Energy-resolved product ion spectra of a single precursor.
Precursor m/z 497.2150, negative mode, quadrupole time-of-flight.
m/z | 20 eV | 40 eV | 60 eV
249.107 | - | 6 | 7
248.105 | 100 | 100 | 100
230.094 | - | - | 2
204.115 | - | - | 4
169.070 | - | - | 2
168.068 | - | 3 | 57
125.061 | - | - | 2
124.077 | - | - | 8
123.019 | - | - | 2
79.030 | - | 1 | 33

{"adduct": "[2M-H]-", "formula": "C12H15N3O3", "smiles": "O=C(NC1CCC(C(=O)O)CC1)c1ccnnc1"}
